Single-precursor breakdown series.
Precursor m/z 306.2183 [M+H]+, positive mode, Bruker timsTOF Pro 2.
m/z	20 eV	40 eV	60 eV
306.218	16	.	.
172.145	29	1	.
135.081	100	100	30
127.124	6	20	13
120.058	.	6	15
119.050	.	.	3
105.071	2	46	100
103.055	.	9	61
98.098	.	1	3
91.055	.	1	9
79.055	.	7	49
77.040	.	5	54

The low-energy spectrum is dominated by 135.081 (C9H11O+), the high-energy spectrum by 105.071 (C8H9+).
Peak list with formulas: 172.145 C8H18N3O+; 135.081 C9H11O+; 127.124 C7H15N2+; 120.058 C6H6N3+; 105.071 C8H9+; 103.055 C8H7+; 79.055 C6H7+; 77.040 C6H5+
Anyone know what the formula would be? C17H27N3O2
Compound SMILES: CCC(C(N)=O)N1CCN(C(C)c2ccccc2OC)CC1
Name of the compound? 2-{4-[1-(2-methoxyphenyl)ethyl]piperazin-1-yl}butanamide
